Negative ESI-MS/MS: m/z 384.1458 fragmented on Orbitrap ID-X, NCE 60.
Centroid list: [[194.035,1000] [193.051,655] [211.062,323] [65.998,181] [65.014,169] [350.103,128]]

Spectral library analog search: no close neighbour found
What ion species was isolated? [M-H]-
Candidate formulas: C15H29Cl2N3O4 (-1.1 ppm), C22H19N5O2 (-2.1 ppm), C17H27F4NS2 (+2.5 ppm), C20H18F3N5 (+4.3 ppm), C13H26F2N5O2PS (+4.6 ppm); 44 CHNOPSFCl formulas within 5 ppm
Predicted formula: C22H19N5O2
Translate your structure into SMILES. c1cc(C(=O)NC2CC2)cc(-n2ncc(C(=O)c3cccc(C#N)c3)c2N)c1C
Name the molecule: Acumapimod
